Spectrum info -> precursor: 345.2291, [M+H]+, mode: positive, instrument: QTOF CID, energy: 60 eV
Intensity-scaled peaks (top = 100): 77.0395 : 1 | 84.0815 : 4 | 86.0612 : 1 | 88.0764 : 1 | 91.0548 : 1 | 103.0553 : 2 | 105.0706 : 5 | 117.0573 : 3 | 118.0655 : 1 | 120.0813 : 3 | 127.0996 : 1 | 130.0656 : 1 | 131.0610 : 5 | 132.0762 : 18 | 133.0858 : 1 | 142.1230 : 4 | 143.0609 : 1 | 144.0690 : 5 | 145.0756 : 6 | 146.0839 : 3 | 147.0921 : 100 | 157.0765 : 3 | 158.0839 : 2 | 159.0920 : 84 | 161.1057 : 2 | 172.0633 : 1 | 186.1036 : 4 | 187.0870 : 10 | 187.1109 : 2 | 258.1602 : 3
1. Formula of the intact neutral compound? C19H28N4O2
2. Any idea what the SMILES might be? Cc1cc2ncn(CC(=O)NCC(C)(C)N3CCOCC3)c2cc1C
